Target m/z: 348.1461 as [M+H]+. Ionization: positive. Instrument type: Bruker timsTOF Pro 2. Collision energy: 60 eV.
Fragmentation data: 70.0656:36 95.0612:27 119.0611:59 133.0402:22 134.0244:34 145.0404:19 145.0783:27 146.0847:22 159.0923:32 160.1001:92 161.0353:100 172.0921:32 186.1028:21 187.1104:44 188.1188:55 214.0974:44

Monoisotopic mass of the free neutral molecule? 347.1382
Name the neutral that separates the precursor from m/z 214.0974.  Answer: C7H6N2O
MolecularFormula: C19H17N5O2
How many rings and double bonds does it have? 14
What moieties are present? amide, benzene ring, furan, imidazole, pyrazole
Suggested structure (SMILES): Cc1ncn(-c2ccc(NC(=O)c3cn[nH]c3-c3ccco3)cc2)c1C
